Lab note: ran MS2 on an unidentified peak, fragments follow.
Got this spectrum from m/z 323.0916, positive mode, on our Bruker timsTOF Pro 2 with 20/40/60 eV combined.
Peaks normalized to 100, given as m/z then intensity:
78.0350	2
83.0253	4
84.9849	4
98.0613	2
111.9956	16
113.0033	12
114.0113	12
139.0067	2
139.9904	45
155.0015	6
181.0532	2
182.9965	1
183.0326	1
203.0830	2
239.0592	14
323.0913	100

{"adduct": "[M+H]+", "neutral_mass": "322.0833", "fragments": "239.0592 C11H12ClN2O2+, 155.0015 C6H4ClN2O+, 139.9904 C6H3ClNO+, 114.0113 C5H5ClN+, 111.9956 C5H3ClN+, 83.0253 C3H3N2O+", "formula": "C14H15ClN4O3", "rdbe": "9", "smiles": "Cc1noc(C2C(C)OCCN2C(=O)c2ccncc2Cl)n1"}
